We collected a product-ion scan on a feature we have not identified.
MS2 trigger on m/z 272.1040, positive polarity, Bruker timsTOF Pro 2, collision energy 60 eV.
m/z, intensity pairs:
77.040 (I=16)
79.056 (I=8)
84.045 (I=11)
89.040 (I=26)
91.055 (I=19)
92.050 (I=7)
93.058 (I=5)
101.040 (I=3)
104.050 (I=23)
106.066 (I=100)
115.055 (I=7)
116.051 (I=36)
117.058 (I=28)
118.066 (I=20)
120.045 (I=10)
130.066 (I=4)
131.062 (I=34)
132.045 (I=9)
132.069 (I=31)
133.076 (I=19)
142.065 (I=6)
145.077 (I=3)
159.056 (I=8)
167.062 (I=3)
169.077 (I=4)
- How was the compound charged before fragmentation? [M+H]+
- Formula: C14H13N3O3
- Suggested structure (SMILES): N(C(=O)C1CNC(=O)C1)c1ccc(-c2cnco2)cc1
- Record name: N-[4-(1,3-oxazol-5-yl)phenyl]-5-oxopyrrolidine-3-carboxamide
